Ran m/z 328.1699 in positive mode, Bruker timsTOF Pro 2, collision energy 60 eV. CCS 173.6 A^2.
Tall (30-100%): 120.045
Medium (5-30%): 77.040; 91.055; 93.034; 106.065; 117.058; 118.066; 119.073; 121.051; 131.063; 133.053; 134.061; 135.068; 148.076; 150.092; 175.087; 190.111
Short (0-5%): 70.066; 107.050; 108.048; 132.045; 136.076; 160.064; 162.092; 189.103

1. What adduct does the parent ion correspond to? [M+H]+
2. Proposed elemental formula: C15H25N3O3S
3. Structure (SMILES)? CCS(=O)(=O)NCCN1CCN(c2ccccc2OC)CC1
4. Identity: N-{2-[4-(2-methoxyphenyl)piperazin-1-yl]ethyl}ethane-1-sulfonamide
